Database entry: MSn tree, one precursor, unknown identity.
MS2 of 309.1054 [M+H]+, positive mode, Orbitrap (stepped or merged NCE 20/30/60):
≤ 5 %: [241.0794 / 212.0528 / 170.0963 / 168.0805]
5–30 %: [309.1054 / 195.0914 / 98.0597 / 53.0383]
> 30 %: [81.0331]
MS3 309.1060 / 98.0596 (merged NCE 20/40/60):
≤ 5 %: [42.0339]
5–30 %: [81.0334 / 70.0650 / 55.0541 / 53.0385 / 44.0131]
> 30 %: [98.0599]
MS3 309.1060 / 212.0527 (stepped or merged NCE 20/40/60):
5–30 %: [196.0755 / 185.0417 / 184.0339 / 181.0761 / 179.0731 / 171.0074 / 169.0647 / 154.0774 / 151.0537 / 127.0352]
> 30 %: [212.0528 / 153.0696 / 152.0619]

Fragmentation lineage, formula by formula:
C18H17N2OS+, minus C13H9NS gives C5H8NO+
C18H17N2OS+, minus C5H7NO gives C13H10NS+
- What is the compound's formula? C18H16N2OS
- Top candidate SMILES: S=C(NCc1ccco1)Nc1ccc(-c2ccccc2)cc1
